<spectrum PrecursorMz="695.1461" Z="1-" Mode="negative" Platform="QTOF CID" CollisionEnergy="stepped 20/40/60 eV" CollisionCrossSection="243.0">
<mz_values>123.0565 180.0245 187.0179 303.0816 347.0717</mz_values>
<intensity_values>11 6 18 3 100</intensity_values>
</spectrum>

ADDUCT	[2M-H]-
FORMULA	C16H16N2O5S
SMILES	COc1ccc(NS(=O)(=O)c2cc(C(=O)O)cc3c2CCC3)cn1
